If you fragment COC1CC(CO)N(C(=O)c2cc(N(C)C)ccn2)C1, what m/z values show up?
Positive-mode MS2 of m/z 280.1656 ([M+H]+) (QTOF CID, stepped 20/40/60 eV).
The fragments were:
79.042 8 C5H5N+
80.050 5 C5H6N+
81.058 3 C5H7N+
82.066 6 C5H8N+
92.050 4 C6H6N+
93.058 4 C6H7N+
94.066 7 C6H8N+
95.062 3
105.046 3 C6H5N2+
106.053 15 C6H6N2+
114.092 20 C6H12NO+
121.077 90 C7H9N2+
139.088 7
149.072 8 C8H9N2O+
167.082 100
190.099 4 C10H12N3O+
230.130 3 C13H16N3O+
262.156 58 C14H20N3O2+
280.166 64 C14H22N3O3+
